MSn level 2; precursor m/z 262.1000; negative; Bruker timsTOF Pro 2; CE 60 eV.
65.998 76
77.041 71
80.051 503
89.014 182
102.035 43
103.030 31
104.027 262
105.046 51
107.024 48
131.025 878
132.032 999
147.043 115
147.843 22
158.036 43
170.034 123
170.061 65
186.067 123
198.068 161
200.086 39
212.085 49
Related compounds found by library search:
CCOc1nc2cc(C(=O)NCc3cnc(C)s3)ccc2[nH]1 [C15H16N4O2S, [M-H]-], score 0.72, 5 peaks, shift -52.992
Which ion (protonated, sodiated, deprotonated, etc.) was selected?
[M-H]-
Which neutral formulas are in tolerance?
C5H16ClF2N7O (-0.1 ppm), C13H14FN3O2 (+1.0 ppm), C8H17F4N3S (-2.5 ppm); 15 CHNOPSFCl formulas within 10 ppm
What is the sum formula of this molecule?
C13H14FN3O2
Which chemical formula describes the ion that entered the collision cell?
C13H13FN3O2-
Determine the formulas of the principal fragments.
132.032 C7H4N2O-, 131.025 C7H3N2O-, 80.051 C5H6N-
Compound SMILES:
CC1(F)CCN(C(=O)c2cc(-c3ccoc3)n[nH]2)C1
